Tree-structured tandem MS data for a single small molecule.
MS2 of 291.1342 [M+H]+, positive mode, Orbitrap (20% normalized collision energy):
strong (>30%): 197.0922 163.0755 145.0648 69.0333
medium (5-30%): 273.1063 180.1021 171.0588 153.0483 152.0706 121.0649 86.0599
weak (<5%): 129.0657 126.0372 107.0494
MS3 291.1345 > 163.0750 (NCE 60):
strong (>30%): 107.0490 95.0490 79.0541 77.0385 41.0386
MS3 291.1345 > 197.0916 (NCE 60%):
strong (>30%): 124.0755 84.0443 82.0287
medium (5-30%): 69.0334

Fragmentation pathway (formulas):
C15H19N2O4+ -(C5H8N2O2)-> C10H11O2+
C15H19N2O4+ -(C6H6O)-> C9H13N2O3+
FORMULA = C15H18N2O4
SMILES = O=C1CCC(NC(=O)CCCOc2ccccc2)C(=O)N1
